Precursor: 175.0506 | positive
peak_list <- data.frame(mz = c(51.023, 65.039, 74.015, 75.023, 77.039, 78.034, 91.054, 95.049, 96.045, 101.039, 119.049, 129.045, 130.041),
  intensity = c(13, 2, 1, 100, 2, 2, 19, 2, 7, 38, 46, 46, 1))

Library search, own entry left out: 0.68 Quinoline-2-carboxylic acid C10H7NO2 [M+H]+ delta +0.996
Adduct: [M+H]+
Proposed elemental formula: C9H6N2O2
Elucidated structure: O=C(O)c1cc2ccccc2nn1
Give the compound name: cinnoline-3-carboxylic acid
Instrument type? Orbitrap ID-X
CE: 60% (normalized)
